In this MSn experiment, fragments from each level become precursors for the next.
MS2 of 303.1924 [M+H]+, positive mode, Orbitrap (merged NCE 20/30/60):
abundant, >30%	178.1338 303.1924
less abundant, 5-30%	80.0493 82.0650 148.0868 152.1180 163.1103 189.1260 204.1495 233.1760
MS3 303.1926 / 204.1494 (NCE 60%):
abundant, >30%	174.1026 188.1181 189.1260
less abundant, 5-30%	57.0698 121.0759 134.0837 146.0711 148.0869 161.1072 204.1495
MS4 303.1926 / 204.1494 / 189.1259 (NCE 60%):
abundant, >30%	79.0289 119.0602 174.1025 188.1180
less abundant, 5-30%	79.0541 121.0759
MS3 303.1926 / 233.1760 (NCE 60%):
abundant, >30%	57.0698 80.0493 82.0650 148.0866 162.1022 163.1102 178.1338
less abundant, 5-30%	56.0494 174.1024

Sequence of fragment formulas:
C15H23N6O+, minus C3H5N3O gives C12H18N3+, minus CH3 gives C11H15N3+
C15H23N6O+, minus C2H2N2O gives C13H21N4+
Give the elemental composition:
C15H22N6O
Inferred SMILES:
CC(C)(C)c1ccc(N2CCN(Cc3ncon3)CC2)nn1
